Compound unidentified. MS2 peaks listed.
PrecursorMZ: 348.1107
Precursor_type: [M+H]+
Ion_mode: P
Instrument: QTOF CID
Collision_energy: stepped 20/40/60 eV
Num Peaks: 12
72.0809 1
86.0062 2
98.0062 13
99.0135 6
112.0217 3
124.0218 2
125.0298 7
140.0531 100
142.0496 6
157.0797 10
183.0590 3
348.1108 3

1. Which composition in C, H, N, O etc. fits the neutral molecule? C13H16F3N5OS
2. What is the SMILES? CCC(C)(NC(=O)Nc1cnn(CC(F)(F)F)c1)c1nccs1
